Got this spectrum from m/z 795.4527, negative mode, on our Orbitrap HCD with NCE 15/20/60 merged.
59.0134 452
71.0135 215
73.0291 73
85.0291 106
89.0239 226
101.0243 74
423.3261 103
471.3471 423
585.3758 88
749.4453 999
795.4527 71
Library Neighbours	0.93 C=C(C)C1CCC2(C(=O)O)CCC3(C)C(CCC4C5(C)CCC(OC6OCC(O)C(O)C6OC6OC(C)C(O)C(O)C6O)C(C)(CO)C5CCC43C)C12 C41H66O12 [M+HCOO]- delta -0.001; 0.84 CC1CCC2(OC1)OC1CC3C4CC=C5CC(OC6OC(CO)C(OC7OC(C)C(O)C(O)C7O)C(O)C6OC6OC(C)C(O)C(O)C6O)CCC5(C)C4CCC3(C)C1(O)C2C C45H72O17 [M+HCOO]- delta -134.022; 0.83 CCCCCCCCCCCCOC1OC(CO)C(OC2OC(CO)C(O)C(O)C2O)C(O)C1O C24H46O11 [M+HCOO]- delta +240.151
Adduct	[M+HCOO]-
Formula	C41H66O12
Fragments	749.4453 C41H65O12-, 471.3471 C30H47O4-, 59.0134 C2H3O2-
Neutral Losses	CH2O2 (formic acid from the adduct) to 749.4453
Np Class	Terpenoids > Triterpenoids > Oleanane triterpenoids
Name	alpha-Hederin
Smiles	C1(OC2OCC(O)C(O)C2OC2OC(C)C(O)C(O)C2O)CCC2(C)C(CCC3(C)C2CC=C2C4CC(C)(C)CCC4(C(=O)O)CCC23C)C1(C)CO
